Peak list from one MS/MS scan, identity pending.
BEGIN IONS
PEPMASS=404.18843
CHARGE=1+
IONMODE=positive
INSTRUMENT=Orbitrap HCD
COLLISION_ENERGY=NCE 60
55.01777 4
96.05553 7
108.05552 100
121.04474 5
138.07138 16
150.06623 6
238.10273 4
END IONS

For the [M+H]+ case the neutral comes to 404.18843 - 1.0073 = 403.1812 Da.
Taking C23H22FN5O from the 50 candidates at 5 ppm (+0.8 ppm error, RDBE 15).
Product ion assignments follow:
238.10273 C16H13FN+, loss of C7H10N4O
150.06623 C7H8N3O+, loss of C16H15FN2
138.07138 C8H9FN+, loss of C15H14N4O
121.04474 C8H6F+, loss of C15H17N5O
108.05552 C5H6N3+, loss of C18H17FN2O
96.05553 C4H6N3+, loss of C19H17FN2O
55.01777 C3H3O+, loss of C20H20FN5
Parts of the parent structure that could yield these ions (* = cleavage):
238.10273 *CC(c1ccc(F)cc1)c1c[nH]c2ccccc12
150.06623 *C(=O)CCNc1ncccn1
138.07138 *NCC(*)c1ccc(F)cc1
121.04474 *CC(*)c1ccc(F)cc1
This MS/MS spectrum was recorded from c12ccccc1c(C(CNC(=O)CCNc1ncccn1)c1ccc(F)cc1)c[nH]2, which has the formula C23H22FN5O.
